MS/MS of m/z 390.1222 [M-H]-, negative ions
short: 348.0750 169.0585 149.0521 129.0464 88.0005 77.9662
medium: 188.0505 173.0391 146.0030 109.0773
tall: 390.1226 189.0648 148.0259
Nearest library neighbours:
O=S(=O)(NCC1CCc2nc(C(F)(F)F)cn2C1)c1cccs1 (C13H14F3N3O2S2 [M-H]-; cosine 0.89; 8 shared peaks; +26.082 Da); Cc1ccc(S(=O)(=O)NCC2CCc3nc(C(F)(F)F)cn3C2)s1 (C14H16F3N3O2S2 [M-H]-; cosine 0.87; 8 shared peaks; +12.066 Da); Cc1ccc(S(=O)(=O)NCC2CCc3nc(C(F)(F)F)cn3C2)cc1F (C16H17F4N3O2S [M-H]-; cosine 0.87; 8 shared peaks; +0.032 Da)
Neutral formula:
C15H20F3N5O2S
Identify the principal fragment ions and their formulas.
189.0648 C8H8F3N2-; 173.0391 C6H9N2O2S-; 169.0585 C8H7F2N2-; 149.0521 C8H6FN2-; 146.0030 C3H4N3O2S-; 129.0464 C8H5N2-; 109.0773 C6H9N2-
2D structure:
c1(C(F)(F)F)cn2c(n1)CCC(CNS(=O)(=O)c1cn(C(C)C)cn1)C2
Instrument:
Bruker timsTOF Pro 2
Collision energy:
stepped 20/40/60 eV
Collision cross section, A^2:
194.4
